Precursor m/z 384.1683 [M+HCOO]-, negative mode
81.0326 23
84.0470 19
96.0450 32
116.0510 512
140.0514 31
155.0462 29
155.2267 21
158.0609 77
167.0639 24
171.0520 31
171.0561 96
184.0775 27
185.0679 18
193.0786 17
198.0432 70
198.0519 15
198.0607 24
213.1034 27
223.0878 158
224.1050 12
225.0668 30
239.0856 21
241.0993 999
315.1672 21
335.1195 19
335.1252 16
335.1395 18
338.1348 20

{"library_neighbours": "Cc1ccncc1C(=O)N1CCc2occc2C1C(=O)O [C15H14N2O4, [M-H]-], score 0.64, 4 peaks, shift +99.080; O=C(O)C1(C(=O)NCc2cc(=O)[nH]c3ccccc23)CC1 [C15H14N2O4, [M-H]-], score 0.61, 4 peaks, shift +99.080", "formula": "C18H21N5O2", "fragments": "241.0993 C14H13N2O2-; 223.0878 C14H11N2O-; 116.0510 C8H6N-", "rdbe": "11", "smiles": "N1(C(=O)c2ccc(C#N)cc2C)CCCC(O)(Cc2nncn2C)C1", "instrument": "Bruker timsTOF Pro 2", "collision_energy": "40 eV", "ccs": "186.9"}
